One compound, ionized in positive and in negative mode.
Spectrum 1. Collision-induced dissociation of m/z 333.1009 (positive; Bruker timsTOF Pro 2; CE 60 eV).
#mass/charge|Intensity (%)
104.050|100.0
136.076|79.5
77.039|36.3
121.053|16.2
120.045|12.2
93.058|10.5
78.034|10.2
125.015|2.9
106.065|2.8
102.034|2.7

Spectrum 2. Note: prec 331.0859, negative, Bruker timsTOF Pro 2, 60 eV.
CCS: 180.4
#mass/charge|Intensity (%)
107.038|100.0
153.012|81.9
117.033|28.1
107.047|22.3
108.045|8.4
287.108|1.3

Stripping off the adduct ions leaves 332.0936 from 333.1009 as [M+H]+; 332.0932 from 331.0859 as [M-H]-.
1. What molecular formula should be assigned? C17H17ClN2O3
2. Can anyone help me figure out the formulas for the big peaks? from the [M+H]+ precursor, 136.076 C8H10NO+; 120.045 C7H6NO+; 104.050 C7H6N+; 93.058 C6H7N+; 77.039 C6H5+
3. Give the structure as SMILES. COc1cc(CCNC(=O)C2COc3ccc(Cl)cc32)ccn1
